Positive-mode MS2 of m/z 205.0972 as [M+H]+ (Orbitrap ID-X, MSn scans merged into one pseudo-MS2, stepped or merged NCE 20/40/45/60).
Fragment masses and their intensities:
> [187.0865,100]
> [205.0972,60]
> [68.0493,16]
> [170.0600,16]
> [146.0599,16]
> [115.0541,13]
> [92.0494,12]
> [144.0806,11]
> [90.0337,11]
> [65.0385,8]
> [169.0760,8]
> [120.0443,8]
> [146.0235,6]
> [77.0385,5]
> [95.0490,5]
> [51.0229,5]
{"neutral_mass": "204.0899", "precursor_ion": "C11H13N2O2+", "fragments": "187.0865 C11H11N2O+, 170.0600 C11H8NO+, 169.0760 C11H9N2+, 77.0385 C6H5+", "neutral_losses": "H2O (water) to 187.0865; H4O2 (two waters) to 169.0760", "diagnostic_ions": "77.0385 = phenyl", "formula": "C11H12N2O2", "rdbe": "7", "class": "Diazanaphthalenes", "np_class": "Alkaloids; Anthranilic acid alkaloids; Quinazoline alkaloids", "groups": "alcohol, benzene ring, pyrimidine", "smiles": "OCCCc1nc(O)c2ccccc2n1", "name": "Pegamine", "main_family": "Nitrariaceae"}
